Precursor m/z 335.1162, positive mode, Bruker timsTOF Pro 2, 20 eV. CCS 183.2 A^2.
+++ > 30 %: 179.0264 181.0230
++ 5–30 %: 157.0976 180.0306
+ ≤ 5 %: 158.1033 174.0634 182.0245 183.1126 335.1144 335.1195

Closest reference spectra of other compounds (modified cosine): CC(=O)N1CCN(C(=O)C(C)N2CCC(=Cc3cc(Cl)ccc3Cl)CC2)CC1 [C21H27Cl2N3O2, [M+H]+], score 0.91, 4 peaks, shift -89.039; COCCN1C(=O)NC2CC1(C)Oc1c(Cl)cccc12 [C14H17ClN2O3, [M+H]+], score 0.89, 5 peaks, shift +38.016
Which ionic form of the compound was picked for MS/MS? [M+H]+
Formula: C17H19ClN2O3
Molecular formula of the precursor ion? C17H20ClN2O3+
Product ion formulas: 179.0264 C10H8ClO+, 157.0976 C7H13N2O2+
Structure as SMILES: CCN1CC(C(=O)NC(C)c2cc3cc(Cl)ccc3o2)CC1=O
